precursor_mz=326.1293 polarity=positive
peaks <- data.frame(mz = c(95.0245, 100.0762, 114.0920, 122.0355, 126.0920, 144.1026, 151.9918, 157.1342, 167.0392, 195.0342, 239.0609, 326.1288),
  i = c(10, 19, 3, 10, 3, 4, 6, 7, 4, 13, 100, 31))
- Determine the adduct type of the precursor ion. [M+H]+
- Neutral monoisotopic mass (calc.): 325.1209
- Assigned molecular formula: C13H19N5O3S
- Formula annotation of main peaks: 239.0609 C9H11N4O2S+; 195.0342 C7H7N4OS+; 167.0392 C6H7N4S+; 157.1342 C8H17N2O+; 151.9918 C5H2N3OS+; 144.1026 C7H14NO2+; 126.0920 C7H12NO+; 100.0762 C5H10NO+
- What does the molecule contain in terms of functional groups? alcohol; tertiary amine; morpholine
- Top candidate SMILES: CN(CC(O)CN1CCOCC1)c1nnc(-c2ccon2)s1
- Instrument: Bruker timsTOF Pro 2
- Collision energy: 20/40/60 eV combined
